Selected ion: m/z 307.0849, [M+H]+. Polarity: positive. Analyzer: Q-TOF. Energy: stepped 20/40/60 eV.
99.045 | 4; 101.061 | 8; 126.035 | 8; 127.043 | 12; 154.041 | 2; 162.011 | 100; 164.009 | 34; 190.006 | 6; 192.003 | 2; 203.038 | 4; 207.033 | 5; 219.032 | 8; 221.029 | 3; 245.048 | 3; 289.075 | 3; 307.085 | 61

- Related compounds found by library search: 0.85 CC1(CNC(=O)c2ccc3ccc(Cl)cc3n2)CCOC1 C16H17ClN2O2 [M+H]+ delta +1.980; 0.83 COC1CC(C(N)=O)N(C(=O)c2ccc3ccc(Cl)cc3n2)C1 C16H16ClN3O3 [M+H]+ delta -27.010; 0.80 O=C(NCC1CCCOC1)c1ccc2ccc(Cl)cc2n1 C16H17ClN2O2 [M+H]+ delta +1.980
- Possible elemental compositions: C15H15ClN2O3 (+1.6 ppm), C13H11FN4O4 (+3.9 ppm), C13H14ClF3N2O (+9.6 ppm); 67 CHNOPSFCl formulas within 10 ppm
- What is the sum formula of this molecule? C15H15ClN2O3
- Please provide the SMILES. O=C(NCC1COCCO1)c1ccc2ccc(Cl)cc2n1
